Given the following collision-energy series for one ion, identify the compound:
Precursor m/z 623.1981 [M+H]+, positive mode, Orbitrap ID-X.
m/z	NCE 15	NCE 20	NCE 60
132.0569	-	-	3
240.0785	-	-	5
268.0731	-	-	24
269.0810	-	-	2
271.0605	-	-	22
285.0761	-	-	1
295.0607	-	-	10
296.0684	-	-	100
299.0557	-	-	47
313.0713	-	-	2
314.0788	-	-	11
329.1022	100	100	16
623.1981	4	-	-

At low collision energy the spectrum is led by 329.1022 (C18H17O6+); at high energy, 296.0684 (C17H12O5+) takes over.
Fragmentation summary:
329.1022 C18H17O6+, 314.0788 C17H14O6+, 296.0684 C17H12O5+, 295.0607 C17H11O5+, 268.0731 C16H12O4+
Chemical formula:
C29H34O15
What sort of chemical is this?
Phenylpropanoids and polyketides > Isoflavonoids > Isoflavonoid O-glycosides
Output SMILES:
COc1ccc(-c2coc3c(OC)c(OC)cc(OC4OC(CO)C(O)C(O)C4OC4OCC(O)C(O)C4O)c3c2=O)cc1
